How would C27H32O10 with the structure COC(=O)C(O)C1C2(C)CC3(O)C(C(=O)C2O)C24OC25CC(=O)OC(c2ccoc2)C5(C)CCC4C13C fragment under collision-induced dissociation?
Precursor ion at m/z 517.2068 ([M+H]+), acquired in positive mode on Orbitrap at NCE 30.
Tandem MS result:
95.0490 100 C6H7O+
439.1756 80 C25H27O7+
357.1496 62
403.1546 60 C25H23O5+
375.1611 45 C24H23O4+
453.1910 42 C26H29O7+
329.1543 41
385.1444 39
295.1336 38 C19H19O3+
347.1639 32 C23H23O3+
435.1808 32 C26H27O6+
481.1853 25 C27H29O8+
